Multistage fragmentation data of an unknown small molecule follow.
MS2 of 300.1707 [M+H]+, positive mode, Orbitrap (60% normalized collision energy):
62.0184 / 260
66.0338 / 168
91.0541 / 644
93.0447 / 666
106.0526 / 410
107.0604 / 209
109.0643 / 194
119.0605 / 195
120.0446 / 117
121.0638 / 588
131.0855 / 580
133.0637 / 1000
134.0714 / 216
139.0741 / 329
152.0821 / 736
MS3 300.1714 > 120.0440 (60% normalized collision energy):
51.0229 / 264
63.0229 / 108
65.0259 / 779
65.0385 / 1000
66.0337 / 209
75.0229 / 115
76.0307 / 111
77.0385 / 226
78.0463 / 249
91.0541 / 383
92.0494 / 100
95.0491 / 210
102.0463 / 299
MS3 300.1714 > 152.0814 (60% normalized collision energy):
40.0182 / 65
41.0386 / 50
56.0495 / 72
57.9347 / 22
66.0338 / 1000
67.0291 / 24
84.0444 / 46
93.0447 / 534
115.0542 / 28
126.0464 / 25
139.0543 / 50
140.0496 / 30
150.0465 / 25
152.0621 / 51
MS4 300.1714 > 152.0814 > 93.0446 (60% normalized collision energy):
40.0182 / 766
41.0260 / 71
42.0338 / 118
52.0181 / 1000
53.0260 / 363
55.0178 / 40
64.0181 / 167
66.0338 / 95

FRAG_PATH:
C17H22N3O2+ -(C10H12O)-> C7H10N3O+ -(C2H5NO)-> C5H5N2+
Q: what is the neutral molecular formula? C17H21N3O2. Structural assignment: COCc1cc(N2CCC(c3ccccc3OC)C2)ncn1.
